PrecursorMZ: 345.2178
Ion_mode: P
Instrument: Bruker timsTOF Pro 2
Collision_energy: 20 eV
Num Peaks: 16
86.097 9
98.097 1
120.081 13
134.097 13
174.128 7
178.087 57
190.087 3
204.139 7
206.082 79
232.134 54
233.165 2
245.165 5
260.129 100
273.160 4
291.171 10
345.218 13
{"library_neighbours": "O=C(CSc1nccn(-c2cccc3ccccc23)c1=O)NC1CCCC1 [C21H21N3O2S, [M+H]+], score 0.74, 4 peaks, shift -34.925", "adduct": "[M+H]+", "candidate_formulas": "C15H31F3N2OS (-1.1 ppm), C11H30FN6O3P (+1.2 ppm), C20H28N2O3 (+1.5 ppm), C20H28F4 (-6.4 ppm); 27 CHNOPSFCl formulas within 10 ppm", "formula": "C20H28N2O3", "fragments": "291.171 C16H23N2O3+; 260.129 C15H18NO3+; 232.134 C14H18NO2+; 206.082 C11H12NO3+; 178.087 C10H12NO2+; 134.097 C9H12N+; 120.081 C8H10N+; 86.097 C5H12N+", "smiles": "Cc1ccc(N(CC(=O)N2CCCCC2)C(=O)COCC2CC2)cc1"}
